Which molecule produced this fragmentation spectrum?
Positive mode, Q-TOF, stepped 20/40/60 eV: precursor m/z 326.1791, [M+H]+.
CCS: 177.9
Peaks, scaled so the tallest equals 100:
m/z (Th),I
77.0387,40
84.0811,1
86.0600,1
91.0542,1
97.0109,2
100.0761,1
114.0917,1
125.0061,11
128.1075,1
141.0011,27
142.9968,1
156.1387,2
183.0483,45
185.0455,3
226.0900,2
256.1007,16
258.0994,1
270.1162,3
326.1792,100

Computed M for [M+H]+: 326.1791 - 1.0073 = 325.1718
Mass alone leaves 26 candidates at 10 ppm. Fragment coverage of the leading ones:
C15H21F2N5O +1.3 ppm, 58%
C17H27NO3S +2.0 ppm, 92%
C18H20FN5 +4.8 ppm, 66%
Anyone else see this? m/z 141.0011 fits C6H5O2S+ from C17H27NO3S but nothing from C18H20FN5.
The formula C17H27NO3S best accounts for the observed fragments, at +2.0 ppm and RDBE 5.
Key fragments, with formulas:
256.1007 C12H18NO3S+, loss of C5H10
183.0483 C9H11O2S+, loss of C8H17NO
141.0011 C6H5O2S+, loss of C11H23NO
125.0061 C6H5OS+, loss of C11H23NO2
77.0387 C6H5+, loss of C11H23NO3S; phenyl
Best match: CC(C)(C)C1CN(CCCS(=O)(=O)c2ccccc2)CCO1 [C17H27NO3S]
